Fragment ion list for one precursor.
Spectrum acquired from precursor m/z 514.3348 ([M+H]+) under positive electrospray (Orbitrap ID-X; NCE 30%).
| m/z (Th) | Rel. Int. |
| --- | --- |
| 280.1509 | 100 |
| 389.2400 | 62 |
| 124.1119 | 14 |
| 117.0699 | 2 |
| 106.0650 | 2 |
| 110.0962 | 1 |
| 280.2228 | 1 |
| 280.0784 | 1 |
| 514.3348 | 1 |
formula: C29H41F2N5O
smiles: c1cccc(C(CCN2C3CCC2CC(n2c(C)nnc2C(C)C)C3)NC(=O)C2CCC(F)(F)CC2)c1
name: Maraviroc
